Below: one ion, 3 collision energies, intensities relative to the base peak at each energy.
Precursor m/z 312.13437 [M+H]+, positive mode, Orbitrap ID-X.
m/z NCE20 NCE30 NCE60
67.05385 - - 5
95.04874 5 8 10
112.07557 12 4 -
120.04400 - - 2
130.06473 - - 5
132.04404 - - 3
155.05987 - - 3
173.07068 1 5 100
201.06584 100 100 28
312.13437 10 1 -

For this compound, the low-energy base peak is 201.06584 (C11H9N2O2+) and the high-energy base peak is 173.07068 (C10H9N2O+).
Question: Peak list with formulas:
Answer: 201.06584 C11H9N2O2+; 173.07068 C10H9N2O+; 112.07557 C6H10NO+; 95.04874 C6H7O+
Question: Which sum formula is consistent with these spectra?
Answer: C17H17N3O3
Question: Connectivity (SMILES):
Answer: O=C(CCc1nc(=O)c2ccccc2[nH]1)NCCc1ccco1
